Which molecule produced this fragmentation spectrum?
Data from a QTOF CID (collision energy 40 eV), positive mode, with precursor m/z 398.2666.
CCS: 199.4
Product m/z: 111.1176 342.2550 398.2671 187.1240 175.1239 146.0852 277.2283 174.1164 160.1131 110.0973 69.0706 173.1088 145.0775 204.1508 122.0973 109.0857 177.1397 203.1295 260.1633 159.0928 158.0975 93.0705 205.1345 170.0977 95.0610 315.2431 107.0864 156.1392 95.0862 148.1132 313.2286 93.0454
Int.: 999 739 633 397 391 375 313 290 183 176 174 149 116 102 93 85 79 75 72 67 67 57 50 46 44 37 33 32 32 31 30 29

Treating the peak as [M+H]+ leaves a neutral of 398.2666 - 1.0073 = 397.2593 Da.
Filtering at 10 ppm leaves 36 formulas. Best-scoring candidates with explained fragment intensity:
C21H31N7O +0.8 ppm, 97%
C18H32FN7O2 -2.1 ppm, 94%
C20H35N3O5 +4.2 ppm, 82%
C21H36FN3OS +7.6 ppm, 81%
Best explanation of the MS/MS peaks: C21H31N7O (+0.8 ppm, RDBE 10).
Product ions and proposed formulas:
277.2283 C17H29N2O+, loss of C4H3N5
187.1240 C12H15N2+, loss of C9H17N5O
175.1239 C11H15N2+, loss of C10H17N5O
174.1164 C11H14N2+, loss of C10H18N5O
160.1131 C11H14N+, loss of C10H18N6O
146.0852 C9H10N2+, loss of C12H22N5O
111.1176 C8H15+, loss of C13H17N7O
Q: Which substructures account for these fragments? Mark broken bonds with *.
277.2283 *N1CC2CCCC2(CNC(=O)C2(C)CCCCCC2)C1
111.1176 *C1(C)CCCCCC1
The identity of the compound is CC1(C(=O)NCC23CCCC2CN(c2ccc4nnnn4n2)C3)CCCCCC1, formula C21H31N7O.
Note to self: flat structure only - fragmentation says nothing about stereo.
